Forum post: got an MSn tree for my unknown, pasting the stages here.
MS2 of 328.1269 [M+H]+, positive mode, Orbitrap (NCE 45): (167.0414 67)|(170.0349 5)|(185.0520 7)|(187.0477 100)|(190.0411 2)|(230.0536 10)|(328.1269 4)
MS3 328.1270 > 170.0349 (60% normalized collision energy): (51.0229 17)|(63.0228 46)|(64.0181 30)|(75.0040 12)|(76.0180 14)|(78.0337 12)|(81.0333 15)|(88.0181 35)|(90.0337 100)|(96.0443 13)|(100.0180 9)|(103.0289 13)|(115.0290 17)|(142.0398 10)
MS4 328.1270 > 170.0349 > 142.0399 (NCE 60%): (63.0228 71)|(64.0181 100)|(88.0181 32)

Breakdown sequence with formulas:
C15H17F3N3O2+ -(C6H13F3O)-> C9H4N3O+ -(CO)-> C8H4N3+
1. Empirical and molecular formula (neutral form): C15H16F3N3O2
2. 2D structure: O=C(NC1CCC(O)CC1)c1c(C(F)(F)F)nc2ccccn12
